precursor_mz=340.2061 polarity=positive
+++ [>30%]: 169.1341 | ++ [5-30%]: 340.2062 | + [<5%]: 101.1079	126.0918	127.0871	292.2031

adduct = [M+H]+
formula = C17H29N3O2S
neutral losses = CH4S (methanethiol) to 292.2031
smiles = CSC1CCCC(NC(=O)N2CCCN(C(=O)C3CC3)CC2)C1
instrument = Bruker timsTOF Pro 2
collision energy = 20 eV
ccs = 178.1
